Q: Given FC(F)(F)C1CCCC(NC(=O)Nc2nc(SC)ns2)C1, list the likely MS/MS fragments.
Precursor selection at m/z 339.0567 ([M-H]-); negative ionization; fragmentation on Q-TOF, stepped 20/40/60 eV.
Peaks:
mass_to_charge = [66.0103, 97.9819, 145.9854, 339.0561]
i = [110, 819, 1000, 738]
ion = ["", "C2N3S-", "C3H4N3S2-", "C11H14F3N4OS2-"]
